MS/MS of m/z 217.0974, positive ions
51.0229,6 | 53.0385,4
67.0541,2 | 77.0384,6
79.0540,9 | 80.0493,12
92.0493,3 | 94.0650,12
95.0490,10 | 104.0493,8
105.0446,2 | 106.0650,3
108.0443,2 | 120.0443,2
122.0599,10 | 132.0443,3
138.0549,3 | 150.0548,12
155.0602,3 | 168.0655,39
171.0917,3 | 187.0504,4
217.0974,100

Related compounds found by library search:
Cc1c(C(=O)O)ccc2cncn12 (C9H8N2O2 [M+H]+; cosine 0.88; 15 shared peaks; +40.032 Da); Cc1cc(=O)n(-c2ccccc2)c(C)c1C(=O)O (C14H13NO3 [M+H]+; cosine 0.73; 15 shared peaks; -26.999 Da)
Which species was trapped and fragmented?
[M+H]+
What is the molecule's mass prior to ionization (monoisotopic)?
216.0899
Molecular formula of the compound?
C12H12N2O2
Peak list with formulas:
187.0504 C10H7N2O2+, 155.0602 C10H7N2+
Structure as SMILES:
Cc1c(C(=O)O)ccc2cnc(C3CC3)n12
Instrument:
Orbitrap ID-X, MSn scans merged into one pseudo-MS2
Energy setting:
merged NCE 20/40/45/60
